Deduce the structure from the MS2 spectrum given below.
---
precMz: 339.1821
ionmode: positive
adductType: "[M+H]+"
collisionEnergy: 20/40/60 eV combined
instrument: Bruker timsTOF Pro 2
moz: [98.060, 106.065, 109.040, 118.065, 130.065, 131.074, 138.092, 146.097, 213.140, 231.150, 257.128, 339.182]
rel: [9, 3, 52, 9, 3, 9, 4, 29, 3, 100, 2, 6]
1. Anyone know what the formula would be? C19H22N4O2
2. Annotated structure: Cc1[nH]ncc1C(=O)N1CC(CCN2CCCC2=O)c2ccccc21
